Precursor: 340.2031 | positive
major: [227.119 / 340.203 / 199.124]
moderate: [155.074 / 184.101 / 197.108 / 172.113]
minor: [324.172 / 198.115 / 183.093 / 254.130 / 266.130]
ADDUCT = [M+H]+
CANDIDATE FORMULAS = C20H25N3O2 (+3.4 ppm), C15H25F4N3O (+7.2 ppm), C10H29N9S2 (-8.6 ppm); 28 CHNOPSFCl formulas within 10 ppm
FORMULA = C20H25N3O2
FRAGMENTS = 324.172 C19H22N3O2+; 227.119 C14H15N2O+; 199.124 C13H15N2+; 198.115 C13H14N2+; 197.108 C13H13N2+; 184.101 C12H12N2+; 183.093 C12H11N2+; 155.074 C11H9N+
GROUPS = amide; alcohol; aniline nitrogen; benzene ring; pyridine; piperidine
NAME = 1-{5-[4-(dimethylamino)phenyl]pyridine-3-carbonyl}-4-methylpiperidin-4-ol
SMILES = CN(C)c1ccc(-c2cncc(C(=O)N3CCC(C)(O)CC3)c2)cc1
INSTRUMENT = Bruker timsTOF Pro 2
COLLISION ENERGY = 40 eV
CCS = 194.8
